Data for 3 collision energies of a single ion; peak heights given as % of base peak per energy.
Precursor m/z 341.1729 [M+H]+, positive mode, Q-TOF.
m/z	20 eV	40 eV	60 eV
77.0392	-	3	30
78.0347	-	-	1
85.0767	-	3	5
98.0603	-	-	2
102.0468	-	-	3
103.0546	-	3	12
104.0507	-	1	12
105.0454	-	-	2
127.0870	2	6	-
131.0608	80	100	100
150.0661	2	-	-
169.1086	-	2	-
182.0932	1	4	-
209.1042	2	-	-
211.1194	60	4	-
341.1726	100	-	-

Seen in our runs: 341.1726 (C17H21N6O2+) tops the low-energy scan, 131.0608 (C8H7N2+) tops the high-energy scan.
formula	C17H20N6O2
smiles	CC(=O)NC1(c2nc(C)no2)CCN(Cc2ccc3cn[nH]c3c2)C1
